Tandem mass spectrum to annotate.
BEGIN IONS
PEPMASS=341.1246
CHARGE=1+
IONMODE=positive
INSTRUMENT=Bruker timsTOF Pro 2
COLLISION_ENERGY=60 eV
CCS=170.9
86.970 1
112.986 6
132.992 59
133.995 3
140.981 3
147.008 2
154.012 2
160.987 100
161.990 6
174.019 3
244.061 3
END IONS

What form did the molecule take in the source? [M+H]+. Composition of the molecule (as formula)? C15H18F2N4OS. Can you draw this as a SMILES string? Cc1nc(C)n(CC2CCCN2C(=O)c2ccsc2C(F)F)n1.
